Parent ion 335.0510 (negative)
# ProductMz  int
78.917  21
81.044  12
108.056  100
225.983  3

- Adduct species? [M-H]-
- Monoisotopic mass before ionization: 336.0586
- Formula: C14H17BrN4O
- Fragment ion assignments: 108.056 C5H6N3-; 81.044 C4H5N2-; 78.917 Br-
- Diagnostic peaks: 78.917 = bromide
- SMILES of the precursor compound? CCc1ccc(Br)cc1C(=O)NC(C)(C)c1c[nH]nn1
- MS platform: Bruker timsTOF Pro 2
- Which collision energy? 40 eV
- Collision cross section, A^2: 254.9
